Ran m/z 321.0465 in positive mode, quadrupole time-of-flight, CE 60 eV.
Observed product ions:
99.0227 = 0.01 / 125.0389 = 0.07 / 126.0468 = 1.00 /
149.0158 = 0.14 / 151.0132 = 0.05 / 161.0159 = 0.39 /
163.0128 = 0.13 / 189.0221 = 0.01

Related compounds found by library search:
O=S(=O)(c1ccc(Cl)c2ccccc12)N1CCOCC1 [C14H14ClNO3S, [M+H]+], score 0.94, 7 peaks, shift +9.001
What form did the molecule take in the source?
[M+H]+
Anyone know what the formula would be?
C15H13ClN2O2S
Annotate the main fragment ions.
161.0159 C10H6Cl+, 126.0468 C10H6+, 125.0389 C10H5+
What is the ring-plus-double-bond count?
10
Predicted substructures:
benzene ring; pyrazole; aryl chloride
Translate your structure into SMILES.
Cc1cc(C)n(S(=O)(=O)c2ccc(Cl)c3ccccc23)n1
Best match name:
1-[(4-chloronaphthalen-1-yl)sulfonyl]-3,5-dimethyl-1H-pyrazole
